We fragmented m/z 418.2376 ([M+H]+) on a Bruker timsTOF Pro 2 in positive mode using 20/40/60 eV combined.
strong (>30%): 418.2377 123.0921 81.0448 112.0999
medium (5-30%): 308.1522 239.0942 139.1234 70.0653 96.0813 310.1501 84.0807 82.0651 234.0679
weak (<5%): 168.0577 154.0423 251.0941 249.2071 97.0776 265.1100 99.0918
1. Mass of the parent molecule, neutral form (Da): 417.2295
2. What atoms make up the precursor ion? C22H33ClN5O+
3. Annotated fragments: 123.0921 C7H11N2+, 112.0999 C6H12N2+, 81.0448 C4H5N2+
4. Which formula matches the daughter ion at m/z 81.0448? C4H5N2+
5. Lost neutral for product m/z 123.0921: C15H22ClN3O
6. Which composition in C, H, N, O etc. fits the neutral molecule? C22H32ClN5O
7. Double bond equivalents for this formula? 9
8. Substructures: amide; tertiary amine; benzene ring; imidazole; aryl chloride
9. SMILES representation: Cc1ccc(Cl)cc1NC(=O)C(C)N1CCCN(Cc2nccn2C(C)C)CC1
